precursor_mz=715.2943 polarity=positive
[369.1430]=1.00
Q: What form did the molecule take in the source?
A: [2M+Na]+
Q: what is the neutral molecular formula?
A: C18H22N2O5
Q: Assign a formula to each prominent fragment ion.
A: 369.1430 C18H22N2NaO5+
Q: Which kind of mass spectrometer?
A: Bruker timsTOF Pro 2
Q: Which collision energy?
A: 40 eV
Q: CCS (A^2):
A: 254.7
